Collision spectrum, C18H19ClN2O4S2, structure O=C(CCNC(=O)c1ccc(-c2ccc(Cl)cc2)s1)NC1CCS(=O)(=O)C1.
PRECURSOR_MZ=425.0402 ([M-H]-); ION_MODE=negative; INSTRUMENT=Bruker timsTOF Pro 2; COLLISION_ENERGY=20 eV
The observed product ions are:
strong (>30%): 425.041 [C18H18ClN2O4S2-] 307.032 [C14H12ClN2O2S-]
medium (5-30%): 231.044 [C8H11N2O4S-] 113.036 [C4H5N2O2-]
weak (<5%): 188.038 [C7H10NO3S-]
CCS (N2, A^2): 202.9
